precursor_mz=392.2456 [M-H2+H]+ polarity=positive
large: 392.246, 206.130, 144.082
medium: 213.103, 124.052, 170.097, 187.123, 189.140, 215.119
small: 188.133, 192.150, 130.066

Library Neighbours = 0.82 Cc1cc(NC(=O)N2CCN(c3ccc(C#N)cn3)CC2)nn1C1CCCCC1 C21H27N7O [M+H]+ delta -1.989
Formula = C23H31N5O
Groups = aniline nitrogen; urea; benzene ring; pyrazole
Smiles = Cn1cc(NC(=O)N2CCCN3c4ccccc4CC3C2)c(C2CCCCC2)n1
Instrument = Bruker timsTOF Pro 2
Collision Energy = stepped 20/40/60 eV
Ccs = 195.7
